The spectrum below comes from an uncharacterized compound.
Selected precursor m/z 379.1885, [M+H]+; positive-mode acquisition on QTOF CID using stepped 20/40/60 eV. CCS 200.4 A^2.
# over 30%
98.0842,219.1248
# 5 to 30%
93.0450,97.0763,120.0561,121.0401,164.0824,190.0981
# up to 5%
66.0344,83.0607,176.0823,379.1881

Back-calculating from [M+H]+, 379.1885 - 1.0073 yields a neutral mass of 378.1812 Da.
Elemental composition C20H22N6O2 (+2.1 ppm, RDBE 13), picked from 80 formulas within 10 ppm.
Main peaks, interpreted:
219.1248 C11H15N4O+, loss of C9H8N2O
190.0981 C10H12N3O+, loss of C10H11N3O
164.0824 C8H10N3O+, loss of C12H13N3O
121.0401 C6H5N2O+, loss of C14H18N4O
98.0842 C5H10N2+, loss of C15H13N4O2
97.0763 C5H9N2+, loss of C15H14N4O2
93.0450 C5H5N2+, loss of C15H18N4O2
Substructure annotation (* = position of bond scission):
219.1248 *CN1CCN(C(=O)c2cnc(C)cn2)CC1
190.0981 *CCN(CC*)C(=O)c1cnc(C)cn1
121.0401 *C(=O)c1cnc(C)cn1
98.0842 *CN1CCN(*)CC1
The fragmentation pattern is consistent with Cc1ccc(-c2noc(CN3CCN(C(=O)c4cnc(C)cn4)CC3)n2)cc1, formula C20H22N6O2.
